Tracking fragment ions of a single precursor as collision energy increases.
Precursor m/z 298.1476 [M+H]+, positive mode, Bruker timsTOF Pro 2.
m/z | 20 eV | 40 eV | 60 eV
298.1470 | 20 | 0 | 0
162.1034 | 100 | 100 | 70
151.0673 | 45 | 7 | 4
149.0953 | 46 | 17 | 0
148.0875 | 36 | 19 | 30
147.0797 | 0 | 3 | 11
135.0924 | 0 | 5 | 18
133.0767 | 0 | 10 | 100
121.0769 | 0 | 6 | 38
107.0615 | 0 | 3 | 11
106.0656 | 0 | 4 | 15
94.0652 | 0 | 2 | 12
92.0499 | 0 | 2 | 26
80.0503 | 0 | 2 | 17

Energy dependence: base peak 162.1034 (C9H12N3+) at low CE -> 133.0767 (C8H9N2+) at high CE.
Question: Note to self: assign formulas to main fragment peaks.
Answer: 162.1034 C9H12N3+, 151.0673 C8H8FN2+, 149.0953 C8H11N3+, 148.0875 C8H10N3+, 147.0797 C8H9N3+, 135.0924 C8H11N2+, 133.0767 C8H9N2+, 121.0769 C7H9N2+
Question: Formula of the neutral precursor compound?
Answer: C16H16FN5
Question: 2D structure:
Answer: Cc1ncc2c(n1)CN(Cc1nc3c(F)cccc3[nH]1)CC2
